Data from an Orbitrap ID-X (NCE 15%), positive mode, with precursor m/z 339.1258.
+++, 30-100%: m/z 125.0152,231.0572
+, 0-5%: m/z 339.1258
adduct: [M+H]+
formula: C20H19ClN2O
fragments: 231.0572 C14H12ClO+; 125.0152 C7H6Cl+
rdbe: 12
smiles: Clc1ccccc1COc1ccc(CNCc2ccccn2)cc1
